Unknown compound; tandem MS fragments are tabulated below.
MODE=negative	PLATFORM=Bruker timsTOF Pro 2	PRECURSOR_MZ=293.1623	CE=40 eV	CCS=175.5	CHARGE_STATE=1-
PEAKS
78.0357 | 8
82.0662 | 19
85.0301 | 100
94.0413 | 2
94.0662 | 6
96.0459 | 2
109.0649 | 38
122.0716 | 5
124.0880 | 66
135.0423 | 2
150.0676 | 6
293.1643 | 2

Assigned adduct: [M-H]-. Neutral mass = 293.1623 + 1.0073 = 294.1696 Da.
Accurate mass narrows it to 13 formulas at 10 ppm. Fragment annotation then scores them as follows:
C14H22N4O3 +1.3 ppm, 100%
C11H23FN4O4 -2.6 ppm, 95%
C12H27N2O4P -4.3 ppm, 97%
C8H23N8O2P +4.8 ppm, 97%
C12H21F3N4O +9.6 ppm, 98%
best_formula=C14H22N4O3 ppm_error=+1.3 rdbe=6
Interpretation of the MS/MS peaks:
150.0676 C7H8N3O-, loss of C7H13NO2
124.0880 C6H10N3-, loss of C8H11NO3
122.0716 C6H8N3-, loss of C8H13NO3
109.0649 C7H9O-, loss of C7H12N4O2
94.0662 C6H8N-, loss of C8H13N3O3
85.0301 C4H5O2-, loss of C10H16N4O
82.0662 C5H8N-, loss of C9H13N3O3
78.0357 C5H4N-, loss of C9H17N3O3
Solution: N-(3-ethyl-1-methyl-1H-pyrazol-5-yl)-2,6-dioxa-9-azaspiro[4.5]decane-9-carboxamide (C14H22N4O3), SMILES CCc1cc(NC(=O)N2CCOC3(CCOC3)C2)n(C)n1.
